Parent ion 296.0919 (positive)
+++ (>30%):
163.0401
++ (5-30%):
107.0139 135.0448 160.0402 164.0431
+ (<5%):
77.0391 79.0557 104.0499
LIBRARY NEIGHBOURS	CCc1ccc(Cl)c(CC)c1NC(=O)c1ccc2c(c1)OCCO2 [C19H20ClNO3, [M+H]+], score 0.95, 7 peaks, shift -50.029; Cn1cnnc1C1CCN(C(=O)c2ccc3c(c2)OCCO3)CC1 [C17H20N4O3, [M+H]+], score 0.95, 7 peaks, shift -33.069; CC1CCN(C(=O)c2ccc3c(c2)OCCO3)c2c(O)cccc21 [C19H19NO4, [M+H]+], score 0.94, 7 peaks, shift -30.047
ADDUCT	[M+H-CH3OH]+
FORMULA	C18H17NO5
FRAGMENTS	163.0401 C9H7O3+; 160.0402 C9H6NO2+; 135.0448 C8H7O2+; 107.0139 C6H3O2+
SMILES	c1cc2c(cc1C(=O)Nc1cccc(C)c1C(=O)OC)OCCO2
INSTRUMENT	Bruker timsTOF Pro 2
COLLISION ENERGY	40 eV
CCS	175.9
